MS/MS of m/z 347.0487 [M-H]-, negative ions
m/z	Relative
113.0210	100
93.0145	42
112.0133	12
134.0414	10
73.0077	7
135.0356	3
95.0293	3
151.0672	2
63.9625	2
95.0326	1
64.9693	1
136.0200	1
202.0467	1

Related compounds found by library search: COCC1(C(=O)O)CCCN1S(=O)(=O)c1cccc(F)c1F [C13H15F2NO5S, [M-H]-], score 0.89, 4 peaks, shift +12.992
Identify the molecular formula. C14H12F4N2O2S
In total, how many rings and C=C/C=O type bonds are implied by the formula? 8
Which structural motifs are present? primary amine; sulfonamide; benzene ring; aryl fluoride
Translate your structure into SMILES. O=S(=O)(NCC(N)c1ccc(F)cc1F)c1cccc(F)c1F
Name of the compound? N-[2-amino-2-(2,4-difluorophenyl)ethyl]-2,3-difluorobenzene-1-sulfonamide
Instrument: Bruker timsTOF Pro 2
Collision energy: 60 eV
CCS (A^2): 170.2
